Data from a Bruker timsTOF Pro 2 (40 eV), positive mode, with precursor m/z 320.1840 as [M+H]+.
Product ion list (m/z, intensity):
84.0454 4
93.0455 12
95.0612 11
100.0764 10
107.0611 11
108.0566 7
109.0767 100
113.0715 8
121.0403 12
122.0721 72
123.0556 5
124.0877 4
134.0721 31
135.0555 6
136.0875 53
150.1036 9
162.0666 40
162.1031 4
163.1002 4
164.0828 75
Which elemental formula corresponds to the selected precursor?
C14H22N7O2+
Which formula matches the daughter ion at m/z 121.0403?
C6H5N2O+
Proposed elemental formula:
C14H21N7O2
Which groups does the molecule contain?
amide; alcohol; tertiary amine; pyrrolidine; pyrazole
SMILES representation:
Cc1c(C(=O)N2CC(O)C(N(C)C)C2)nnn1-c1ccn(C)n1
